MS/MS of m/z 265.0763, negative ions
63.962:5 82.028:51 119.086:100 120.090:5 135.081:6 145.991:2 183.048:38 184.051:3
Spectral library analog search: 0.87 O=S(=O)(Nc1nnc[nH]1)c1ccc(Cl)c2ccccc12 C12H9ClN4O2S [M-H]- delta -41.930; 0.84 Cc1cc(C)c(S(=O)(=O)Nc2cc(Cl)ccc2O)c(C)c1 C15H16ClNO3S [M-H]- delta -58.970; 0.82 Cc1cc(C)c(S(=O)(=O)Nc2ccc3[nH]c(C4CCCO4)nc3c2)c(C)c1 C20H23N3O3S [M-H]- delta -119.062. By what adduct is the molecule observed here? [M-H]-. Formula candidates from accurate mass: C11H14N4O2S (-0.6 ppm), C9H8F2N8 (-1.6 ppm), C6H14F4N4OS (+4.3 ppm), C10H18O6S (+4.4 ppm), C10H16ClF5 (-9.4 ppm); 26 CHNOPSFCl formulas within 10 ppm. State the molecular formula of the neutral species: C11H14N4O2S. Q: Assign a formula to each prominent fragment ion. 183.048 C9H11O2S-; 119.086 C9H11-; 63.962 O2S-. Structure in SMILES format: Cc1cc(C)c(S(=O)(=O)Nc2ncn[nH]2)c(C)c1. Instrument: Bruker timsTOF Pro 2. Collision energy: 40 eV. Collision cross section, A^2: 166.7.
